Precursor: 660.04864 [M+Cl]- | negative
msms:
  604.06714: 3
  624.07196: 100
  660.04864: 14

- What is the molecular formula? C26H17ClF9N3O3
- Determine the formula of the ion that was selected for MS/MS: C26H17Cl2F9N3O3-
- Which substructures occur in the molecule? amide, benzene ring, trifluoromethyl, aryl chloride
- Which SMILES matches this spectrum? O=C(CNC(=O)c1ccc(C2=NOC(c3cc(Cl)cc(C(F)(F)F)c3)(C(F)(F)F)C2)c2ccccc12)NCC(F)(F)F
- Which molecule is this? Afoxolaner
- Which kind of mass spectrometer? Orbitrap ID-X
- CE: NCE 15
